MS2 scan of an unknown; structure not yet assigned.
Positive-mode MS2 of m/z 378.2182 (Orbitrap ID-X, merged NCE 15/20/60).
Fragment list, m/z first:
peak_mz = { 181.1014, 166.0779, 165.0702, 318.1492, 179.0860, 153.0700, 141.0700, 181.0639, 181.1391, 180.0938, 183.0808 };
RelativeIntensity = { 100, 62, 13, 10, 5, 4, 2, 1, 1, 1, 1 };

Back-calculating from [M+H]+, 378.2182 - 1.0073 yields a neutral mass of 377.2109 Da.
22 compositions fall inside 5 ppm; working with C23H27N3O2 (+1.6 ppm; RDBE 12).
Given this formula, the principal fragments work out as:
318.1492 C21H20NO2+, loss of C2H8N2
181.1014 C14H13+, loss of C9H15N3O2
179.0860 C14H11+, loss of C9H17N3O2
166.0779 C13H10+, loss of C10H18N3O2
165.0702 C13H9+, loss of C10H19N3O2
153.0700 C12H9+, loss of C11H19N3O2
Output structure COc1nc(OCc2cccc(-c3ccccc3)c2C)ccc1CNCCN, formula C23H27N3O2.
